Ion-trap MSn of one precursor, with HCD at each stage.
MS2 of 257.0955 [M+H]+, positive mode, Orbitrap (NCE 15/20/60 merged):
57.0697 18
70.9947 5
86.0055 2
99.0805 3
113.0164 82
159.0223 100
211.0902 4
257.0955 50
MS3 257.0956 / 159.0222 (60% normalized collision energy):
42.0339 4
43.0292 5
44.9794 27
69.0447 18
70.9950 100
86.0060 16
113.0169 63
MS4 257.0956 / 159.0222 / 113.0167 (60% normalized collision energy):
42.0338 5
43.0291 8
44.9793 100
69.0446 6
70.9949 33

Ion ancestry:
C11H17N2O3S+, minus C6H10O gives C5H7N2O2S+, minus CH2O2 gives C4H5N2S+
Question: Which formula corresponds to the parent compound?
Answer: C11H16N2O3S
Question: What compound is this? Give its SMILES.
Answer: CC(C)(C)CC(=O)Nc1nc(CC(=O)O)cs1
